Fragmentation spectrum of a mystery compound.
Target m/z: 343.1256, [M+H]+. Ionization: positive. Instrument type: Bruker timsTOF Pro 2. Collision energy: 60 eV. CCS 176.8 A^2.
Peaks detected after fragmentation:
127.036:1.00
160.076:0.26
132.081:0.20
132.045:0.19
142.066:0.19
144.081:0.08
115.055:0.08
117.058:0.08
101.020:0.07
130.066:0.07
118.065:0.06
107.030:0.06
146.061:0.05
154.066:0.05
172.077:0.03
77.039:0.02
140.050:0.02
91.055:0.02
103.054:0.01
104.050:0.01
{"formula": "C19H16F2N2O2", "smiles": "O=C(Cc1cc(F)ccc1F)N1CCC2(C1)C(=O)Nc1ccccc12"}
